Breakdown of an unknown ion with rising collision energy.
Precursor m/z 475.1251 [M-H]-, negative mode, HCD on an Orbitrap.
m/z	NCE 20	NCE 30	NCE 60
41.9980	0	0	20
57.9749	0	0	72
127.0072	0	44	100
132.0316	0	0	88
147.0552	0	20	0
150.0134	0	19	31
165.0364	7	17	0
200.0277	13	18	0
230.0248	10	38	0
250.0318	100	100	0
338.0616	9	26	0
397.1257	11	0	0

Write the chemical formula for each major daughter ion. 41.9980 CNO-
Elemental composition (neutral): C25H21FN4O3S
Any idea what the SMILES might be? c1cccc(F)c1C(=O)NCc1nnc(SCC(=O)c2ccccc2)n1-c1ccccc1OC
